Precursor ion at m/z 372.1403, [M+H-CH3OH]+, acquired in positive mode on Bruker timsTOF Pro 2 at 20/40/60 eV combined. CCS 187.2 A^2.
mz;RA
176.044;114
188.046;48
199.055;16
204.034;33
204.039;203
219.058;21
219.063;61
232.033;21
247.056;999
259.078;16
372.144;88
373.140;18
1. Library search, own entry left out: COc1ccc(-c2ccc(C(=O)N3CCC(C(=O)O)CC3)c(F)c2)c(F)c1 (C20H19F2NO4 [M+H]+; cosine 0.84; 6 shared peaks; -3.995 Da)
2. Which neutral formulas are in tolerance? C22H23F2NO4 (-0.7 ppm), C25H22FNO3 (+2.1 ppm), C18H30NO5PS (+2.5 ppm), C13H25N9O2S2 (+4.9 ppm), C15H26ClN7O2S (+8.7 ppm); 117 CHNOPSFCl formulas within 10 ppm
3. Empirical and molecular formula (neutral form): C22H23F2NO4
4. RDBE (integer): 11
5. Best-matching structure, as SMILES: COC(=O)C(C)CN(C(=O)c1ccc(-c2ccc(OC)cc2F)cc1F)C1CC1
6. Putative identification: methyl 3-(N-cyclopropyl-1-{2',3-difluoro-4'-methoxy-[1,1'-biphenyl]-4-yl}formamido)-2-methylpropanoate
